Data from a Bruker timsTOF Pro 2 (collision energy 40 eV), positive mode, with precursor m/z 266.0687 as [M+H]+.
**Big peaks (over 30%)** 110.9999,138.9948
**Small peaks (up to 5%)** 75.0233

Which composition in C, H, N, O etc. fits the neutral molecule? C12H12ClN3O2. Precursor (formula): C12H13ClN3O2+. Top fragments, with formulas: 138.9948 C7H4ClO+, 110.9999 C6H4Cl+, 75.0233 C6H3+. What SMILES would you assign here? Cc1nc(CN(C)C(=O)c2ccccc2Cl)no1.
